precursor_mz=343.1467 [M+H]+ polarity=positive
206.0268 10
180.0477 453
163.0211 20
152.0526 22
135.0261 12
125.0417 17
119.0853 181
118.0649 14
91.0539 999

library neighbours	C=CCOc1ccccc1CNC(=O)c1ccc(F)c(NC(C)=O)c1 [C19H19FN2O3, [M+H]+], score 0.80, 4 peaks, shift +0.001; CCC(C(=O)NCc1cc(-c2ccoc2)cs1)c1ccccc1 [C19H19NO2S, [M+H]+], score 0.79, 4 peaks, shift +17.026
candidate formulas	C19H22N2O2S (-2.3 ppm), C10H24FN6O2PS (-2.6 ppm), C17H16F2N6 (-3.0 ppm), C11H21ClF2N6O2 (+3.4 ppm); 34 CHNOPSFCl formulas within 5 ppm
formula	C19H22N2O2S
smiles	CCC(C(=O)Nc1sc2c(c1C(N)=O)CCCC2)c1ccccc1
instrument	Orbitrap ID-X
collision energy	60% (normalized)
